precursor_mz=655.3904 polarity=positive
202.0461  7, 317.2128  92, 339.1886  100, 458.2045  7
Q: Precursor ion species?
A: [2M+Na]+
Q: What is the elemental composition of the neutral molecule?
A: C16H24N6O
Q: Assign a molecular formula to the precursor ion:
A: C32H48N12NaO2+
Q: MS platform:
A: Bruker timsTOF Pro 2
Q: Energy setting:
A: 20 eV
Q: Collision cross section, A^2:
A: 258.4
